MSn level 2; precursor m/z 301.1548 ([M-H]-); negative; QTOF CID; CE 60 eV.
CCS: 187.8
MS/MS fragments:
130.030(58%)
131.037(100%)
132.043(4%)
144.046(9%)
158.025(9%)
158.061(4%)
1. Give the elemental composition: C17H22N2O3
2. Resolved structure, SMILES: CCOc1ccc2cc(C(=O)N3CC(O)C(CC)C3)[nH]c2c1
